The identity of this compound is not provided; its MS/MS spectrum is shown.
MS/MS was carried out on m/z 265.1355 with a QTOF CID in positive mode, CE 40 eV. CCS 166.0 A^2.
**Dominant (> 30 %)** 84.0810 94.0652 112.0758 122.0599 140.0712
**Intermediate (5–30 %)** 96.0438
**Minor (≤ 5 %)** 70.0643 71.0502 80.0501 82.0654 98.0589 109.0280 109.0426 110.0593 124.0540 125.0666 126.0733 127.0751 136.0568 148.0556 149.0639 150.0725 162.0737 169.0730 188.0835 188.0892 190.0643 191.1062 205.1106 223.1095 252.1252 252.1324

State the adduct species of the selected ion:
[M+H]+
Main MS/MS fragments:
140.0712 C7H10NO2+; 112.0758 C6H10NO+; 84.0810 C5H10N+
Assign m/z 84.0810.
C5H10N+
From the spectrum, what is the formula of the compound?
C14H17FN2O2
Rings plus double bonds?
7
Connectivity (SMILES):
Cc1cc(NC(=O)C2CCN(C)C(=O)C2)ccc1F
